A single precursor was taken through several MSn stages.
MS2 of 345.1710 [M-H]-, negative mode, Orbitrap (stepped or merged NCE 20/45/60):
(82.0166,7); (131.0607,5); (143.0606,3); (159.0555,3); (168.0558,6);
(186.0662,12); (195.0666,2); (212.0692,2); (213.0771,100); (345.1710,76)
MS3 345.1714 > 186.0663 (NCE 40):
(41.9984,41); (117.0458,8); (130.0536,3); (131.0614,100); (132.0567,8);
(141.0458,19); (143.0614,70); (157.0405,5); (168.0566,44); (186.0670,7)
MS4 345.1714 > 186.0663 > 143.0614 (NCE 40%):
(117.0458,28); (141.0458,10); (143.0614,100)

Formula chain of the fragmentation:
C21H21N4O- -(C11H13N)-> C10H8N3O- -(CHNO)-> C9H7N2-
Q: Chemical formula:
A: C21H22N4O
Q: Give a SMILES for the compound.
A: CC(CCc1ccccc1)N1CC(O)=C(c2nc3ccccc3[nH]2)C1=N
